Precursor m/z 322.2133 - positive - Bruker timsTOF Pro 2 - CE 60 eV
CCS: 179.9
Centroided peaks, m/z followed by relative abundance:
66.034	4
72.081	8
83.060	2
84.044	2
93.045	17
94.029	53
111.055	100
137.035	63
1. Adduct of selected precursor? [M+H]+
2. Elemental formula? C17H27N3O3
3. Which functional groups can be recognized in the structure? alcohol, urea, pyridine
4. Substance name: 1-[3-(cyclohexylmethoxy)pyridin-2-yl]-3-(2-hydroxy-2-methylpropyl)urea
5. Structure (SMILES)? CC(C)(O)CNC(=O)Nc1ncccc1OCC1CCCCC1
